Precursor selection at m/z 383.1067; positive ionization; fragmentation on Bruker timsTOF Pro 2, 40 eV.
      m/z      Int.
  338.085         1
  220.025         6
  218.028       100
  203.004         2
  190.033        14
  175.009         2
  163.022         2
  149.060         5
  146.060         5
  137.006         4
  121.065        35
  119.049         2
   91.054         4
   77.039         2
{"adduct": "[M+H]+", "neutral_mass": "382.0987", "candidate_formulas": "C20H18N2O4S (+1.8 ppm), C21H19O5P (+6.3 ppm), C13H19FN2O10 (-7.7 ppm); 171 CHNOPSFCl formulas within 10 ppm", "formula": "C20H18N2O4S", "diagnostic_ions": "91.054 = benzyl/tropylium", "rdbe": "13", "groups": "ester; amide; methoxy; benzene ring; thiazole", "smiles": "COC(=O)C(NC(=O)c1csc(-c2ccccc2OC)n1)c1ccccc1", "name": "methyl 2-{[2-(2-methoxyphenyl)-1,3-thiazol-4-yl]formamido}-2-phenylacetate"}
